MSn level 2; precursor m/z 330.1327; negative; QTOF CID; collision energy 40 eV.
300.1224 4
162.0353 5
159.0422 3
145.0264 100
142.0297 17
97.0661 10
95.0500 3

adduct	[M-H]-
neutral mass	331.1395
candidate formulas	C8H23Cl2N9O (-0.9 ppm), C16H20F3NO3 (+1.4 ppm), C13H24F3NO3S (-8.8 ppm), C15H22FNO6 (-9.5 ppm); 48 CHNOPSFCl formulas within 10 ppm
formula	C16H20F3NO3
fragments	145.0264 C7H4F3-, 142.0297 C9H4NO-, 97.0661 C6H9O-
smiles	O=C(NC(CO)c1ccccc1C(F)(F)F)C1(O)CCCCC1
